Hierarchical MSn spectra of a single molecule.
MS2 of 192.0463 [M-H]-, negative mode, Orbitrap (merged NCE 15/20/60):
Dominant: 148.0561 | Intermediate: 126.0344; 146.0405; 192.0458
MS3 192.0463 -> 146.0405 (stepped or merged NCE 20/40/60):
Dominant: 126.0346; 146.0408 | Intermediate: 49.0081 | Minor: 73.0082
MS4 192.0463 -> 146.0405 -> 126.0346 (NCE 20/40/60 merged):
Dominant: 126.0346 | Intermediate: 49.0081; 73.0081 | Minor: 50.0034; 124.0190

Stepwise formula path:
C10H7FNO2- -(CH2O2)-> C9H5FN- -(FH)-> C9H4N-
Formula	C10H8FNO2
Smiles	O=C(O)Cc1c[nH]c2ccc(F)cc12
Name	5-Fluoroindole-3-acetic acid
